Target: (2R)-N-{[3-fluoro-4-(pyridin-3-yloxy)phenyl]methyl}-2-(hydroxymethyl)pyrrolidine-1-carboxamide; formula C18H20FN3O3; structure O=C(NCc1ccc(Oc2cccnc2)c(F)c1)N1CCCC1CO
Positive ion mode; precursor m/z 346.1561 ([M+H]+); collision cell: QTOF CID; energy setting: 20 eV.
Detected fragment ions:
84.081 4 C5H10N+
102.092 85 C5H12NO+
128.071 6 C6H10NO2+
202.067 57 C12H9FNO+
219.093 24 C12H12FN2O+
245.072 10 C13H10FN2O2+
303.151 21
328.146 4 C18H19FN3O2+
346.157 100 C18H21FN3O3+
